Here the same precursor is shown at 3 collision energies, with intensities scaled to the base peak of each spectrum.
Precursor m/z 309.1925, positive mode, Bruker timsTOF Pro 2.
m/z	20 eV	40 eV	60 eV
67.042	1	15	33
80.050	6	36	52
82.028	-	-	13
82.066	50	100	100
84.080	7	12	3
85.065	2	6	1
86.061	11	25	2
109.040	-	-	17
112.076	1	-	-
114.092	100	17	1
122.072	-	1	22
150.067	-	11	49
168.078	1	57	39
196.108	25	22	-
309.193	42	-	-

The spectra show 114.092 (C6H12NO+) as the strongest signal at low energy, with 82.066 (C5H8N+) taking its place at high energy.
Question: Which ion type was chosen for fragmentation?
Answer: [M+H]+
Question: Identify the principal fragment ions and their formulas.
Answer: 196.108 C9H14N3O2+; 168.078 C7H10N3O2+; 150.067 C7H8N3O+; 122.072 C6H8N3+; 114.092 C6H12NO+; 109.040 C5H5N2O+; 86.061 C4H8NO+; 84.080 C5H10N+
Question: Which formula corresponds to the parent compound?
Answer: C15H24N4O3
Question: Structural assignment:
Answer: Cc1nc(N(C)C2CCN(OC)CC2)ncc1C(=O)OCC
